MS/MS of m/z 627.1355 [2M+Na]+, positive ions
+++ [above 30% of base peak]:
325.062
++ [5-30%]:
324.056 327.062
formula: C15H14N2O3S
instrument: Bruker timsTOF Pro 2
collision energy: 20/40/60 eV combined
ccs: 233.5
